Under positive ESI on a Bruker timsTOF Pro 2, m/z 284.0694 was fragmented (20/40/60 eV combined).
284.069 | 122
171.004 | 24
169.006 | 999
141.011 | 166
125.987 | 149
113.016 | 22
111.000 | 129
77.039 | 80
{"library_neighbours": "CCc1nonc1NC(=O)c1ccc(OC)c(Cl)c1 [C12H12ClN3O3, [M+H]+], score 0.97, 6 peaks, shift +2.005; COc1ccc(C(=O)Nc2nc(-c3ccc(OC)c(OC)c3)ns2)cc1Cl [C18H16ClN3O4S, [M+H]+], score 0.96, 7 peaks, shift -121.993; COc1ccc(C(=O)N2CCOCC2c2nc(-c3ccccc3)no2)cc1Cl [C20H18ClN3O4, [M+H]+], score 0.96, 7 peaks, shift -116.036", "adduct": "[M+H]+", "neutral_mass": "283.0611", "formula": "C13H14ClNO4", "diagnostic_ions": "77.039 = phenyl", "smiles": "COc1cc(C(=O)N2CCC(C(=O)O)C2)ccc1Cl"}
